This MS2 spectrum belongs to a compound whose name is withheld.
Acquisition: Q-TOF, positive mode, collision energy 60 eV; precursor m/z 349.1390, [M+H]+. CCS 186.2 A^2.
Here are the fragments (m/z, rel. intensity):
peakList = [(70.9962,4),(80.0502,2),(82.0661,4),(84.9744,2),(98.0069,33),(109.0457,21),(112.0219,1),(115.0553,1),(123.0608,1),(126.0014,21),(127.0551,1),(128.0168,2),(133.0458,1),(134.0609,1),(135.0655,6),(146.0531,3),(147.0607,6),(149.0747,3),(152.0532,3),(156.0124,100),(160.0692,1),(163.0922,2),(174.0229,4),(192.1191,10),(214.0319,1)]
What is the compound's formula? C18H21FN2O2S. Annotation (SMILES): COCc1nc(C(=O)N2CCC(Cc3ccc(F)cc3)CC2)cs1. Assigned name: 4-[(4-fluorophenyl)methyl]-1-[2-(methoxymethyl)-1,3-thiazole-4-carbonyl]piperidine.
